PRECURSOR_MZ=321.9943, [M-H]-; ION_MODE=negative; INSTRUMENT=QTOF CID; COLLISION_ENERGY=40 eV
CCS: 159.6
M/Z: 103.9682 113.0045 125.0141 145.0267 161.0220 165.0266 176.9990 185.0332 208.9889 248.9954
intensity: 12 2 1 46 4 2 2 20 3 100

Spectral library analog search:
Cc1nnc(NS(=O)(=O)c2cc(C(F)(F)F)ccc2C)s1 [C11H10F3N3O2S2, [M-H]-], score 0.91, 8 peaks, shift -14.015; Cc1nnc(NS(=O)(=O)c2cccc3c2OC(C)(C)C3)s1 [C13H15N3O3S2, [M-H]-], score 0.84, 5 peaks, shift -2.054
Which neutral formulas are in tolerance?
C10H8F3N3O2S2 (+1.8 ppm), C8H13F3NO3PS2 (-3.3 ppm), C11H7FN5O2PS (-8.2 ppm), C16H6FN3S2 (+8.9 ppm); 82 CHNOPSFCl formulas within 10 ppm
Which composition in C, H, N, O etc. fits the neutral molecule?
C10H8F3N3O2S2
Output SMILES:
Cc1nnc(NS(=O)(=O)c2ccccc2C(F)(F)F)s1
